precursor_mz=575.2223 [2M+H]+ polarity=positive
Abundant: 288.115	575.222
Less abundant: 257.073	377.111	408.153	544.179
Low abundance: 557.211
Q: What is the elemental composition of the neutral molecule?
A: C15H14FN3O2
Q: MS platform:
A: Bruker timsTOF Pro 2
Q: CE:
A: 20 eV
Q: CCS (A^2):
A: 244.2
